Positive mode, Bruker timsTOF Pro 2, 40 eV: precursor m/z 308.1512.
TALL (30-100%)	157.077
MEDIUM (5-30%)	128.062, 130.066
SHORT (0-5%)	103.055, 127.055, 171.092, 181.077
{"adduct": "[M+H]+", "precursor_ion": "C17H18N5O+", "formula": "C17H17N5O", "smiles": "CNC(=O)c1cccc(NCc2ccc(-n3cccn3)cc2)n1"}
